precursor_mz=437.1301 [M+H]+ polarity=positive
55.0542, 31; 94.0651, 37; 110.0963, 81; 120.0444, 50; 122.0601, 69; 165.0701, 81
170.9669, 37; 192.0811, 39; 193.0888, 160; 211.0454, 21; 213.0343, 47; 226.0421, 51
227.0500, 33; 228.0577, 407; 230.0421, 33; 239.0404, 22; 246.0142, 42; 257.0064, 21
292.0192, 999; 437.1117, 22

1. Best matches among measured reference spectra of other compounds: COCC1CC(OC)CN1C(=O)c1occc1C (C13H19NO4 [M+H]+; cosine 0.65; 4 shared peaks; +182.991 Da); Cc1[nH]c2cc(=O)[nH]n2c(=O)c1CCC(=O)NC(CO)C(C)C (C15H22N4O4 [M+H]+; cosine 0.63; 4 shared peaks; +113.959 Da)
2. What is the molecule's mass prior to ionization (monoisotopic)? 436.1224
3. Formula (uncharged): C21H25ClN2O4S
4. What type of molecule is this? Lipids and lipid-like molecules > Fatty Acyls > Fatty acids and conjugates
5. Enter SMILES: C(CCCNC1c2ccccc2N(C)S(=O)(=O)c2cc(Cl)ccc21)CCC(=O)O
6. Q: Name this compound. Tianeptine
7. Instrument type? Orbitrap ID-X
8. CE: stepped or merged NCE 20/30/60
